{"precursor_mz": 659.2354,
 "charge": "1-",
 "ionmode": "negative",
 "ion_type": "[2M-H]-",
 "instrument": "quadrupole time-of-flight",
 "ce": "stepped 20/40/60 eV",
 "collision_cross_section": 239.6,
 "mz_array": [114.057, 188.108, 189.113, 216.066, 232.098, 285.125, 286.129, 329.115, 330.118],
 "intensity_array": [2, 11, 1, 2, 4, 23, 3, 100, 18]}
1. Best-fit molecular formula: C17H18N2O5
2. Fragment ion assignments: 329.115 C17H17N2O5-, 285.125 C16H17N2O3-, 232.098 C13H14NO3-, 188.108 C12H14NO-
3. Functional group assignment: carboxylic acid, amide, imide, benzene ring, pyrrolidine
4. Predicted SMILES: c1(C(=O)N2CCCC2C(=O)O)ccc(CC2CC(=O)NC2=O)cc1
